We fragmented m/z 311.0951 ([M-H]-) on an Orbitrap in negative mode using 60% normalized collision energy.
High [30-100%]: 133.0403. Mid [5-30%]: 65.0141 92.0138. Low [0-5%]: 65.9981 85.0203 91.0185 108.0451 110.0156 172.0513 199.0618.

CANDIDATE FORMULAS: C16H13FN4O2 (+0.4 ppm), C17H17N2O2P (-1.2 ppm), C9H13FN10S (-1.8 ppm), C8H20N6O3S2 (-4.7 ppm); 24 CHNOPSFCl formulas within 5 ppm
FORMULA: C16H13FN4O2
PRECURSOR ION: C16H12FN4O2-
SMILES: Oc1cccc(Nc2ncc(F)c(Nc3cccc(O)c3)n2)c1
